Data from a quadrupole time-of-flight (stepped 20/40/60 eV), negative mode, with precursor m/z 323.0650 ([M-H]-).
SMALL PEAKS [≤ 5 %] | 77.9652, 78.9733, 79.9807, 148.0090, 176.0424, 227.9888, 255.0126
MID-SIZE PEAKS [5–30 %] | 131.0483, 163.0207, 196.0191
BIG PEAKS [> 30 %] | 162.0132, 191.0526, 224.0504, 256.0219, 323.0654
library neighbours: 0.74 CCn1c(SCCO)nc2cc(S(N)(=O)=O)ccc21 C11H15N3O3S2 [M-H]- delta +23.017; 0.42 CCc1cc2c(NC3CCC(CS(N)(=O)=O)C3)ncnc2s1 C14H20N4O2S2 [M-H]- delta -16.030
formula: C13H16N4O2S2
smiles: CCn1c(SCCCC#N)nc2cc(S(N)(=O)=O)ccc21
